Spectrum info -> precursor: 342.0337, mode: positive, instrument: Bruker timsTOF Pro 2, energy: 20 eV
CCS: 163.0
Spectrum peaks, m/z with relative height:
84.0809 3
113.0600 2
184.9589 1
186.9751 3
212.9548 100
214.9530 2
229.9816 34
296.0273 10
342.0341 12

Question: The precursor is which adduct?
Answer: [M+H]+
Question: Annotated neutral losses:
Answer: CH2O2 (formic acid (or H2O + CO)) to 296.0273
Question: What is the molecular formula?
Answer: C14H16BrNO4
Question: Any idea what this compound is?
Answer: 2-[(2-bromo-5-methoxyphenyl)formamido]-2-cyclopropylpropanoic acid
Question: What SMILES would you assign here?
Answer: COc1ccc(Br)c(C(=O)NC(C)(C(=O)O)C2CC2)c1
